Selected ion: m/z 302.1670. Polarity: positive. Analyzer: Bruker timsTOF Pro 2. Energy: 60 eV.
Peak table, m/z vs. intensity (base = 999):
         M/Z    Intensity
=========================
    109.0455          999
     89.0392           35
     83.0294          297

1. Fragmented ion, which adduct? [M+H]+
2. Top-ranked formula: C17H20FN3O
3. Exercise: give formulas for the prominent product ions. 109.0455 C7H6F+
4. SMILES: Cc1nn(Cc2cccc(F)c2)c(C)c1C1CCCC(=O)N1
